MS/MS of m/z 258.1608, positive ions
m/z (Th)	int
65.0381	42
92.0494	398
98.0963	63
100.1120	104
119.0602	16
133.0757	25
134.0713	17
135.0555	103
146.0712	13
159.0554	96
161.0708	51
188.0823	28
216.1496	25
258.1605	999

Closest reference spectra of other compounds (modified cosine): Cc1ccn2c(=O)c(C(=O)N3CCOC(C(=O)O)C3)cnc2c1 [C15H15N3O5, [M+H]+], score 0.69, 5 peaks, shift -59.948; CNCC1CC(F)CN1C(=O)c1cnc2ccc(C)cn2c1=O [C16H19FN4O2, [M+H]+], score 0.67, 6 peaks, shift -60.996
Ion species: [M+H]+
Neutral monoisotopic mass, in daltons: 257.1528
Formula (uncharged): C15H19N3O
Fragment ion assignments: 161.0708 C9H9N2O+, 159.0554 C9H7N2O+, 100.1120 C6H14N+, 98.0963 C6H12N+, 65.0381 C5H5+
Structural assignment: Cc1ccc2nc(N3CCC(C)CC3)cc(=O)n2c1
Any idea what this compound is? 7-methyl-2-(4-methylpiperidin-1-yl)-4H-pyrido[1,2-a]pyrimidin-4-one
Instrument: Bruker timsTOF Pro 2
Energy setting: 20/40/60 eV combined
CCS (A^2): 161.4
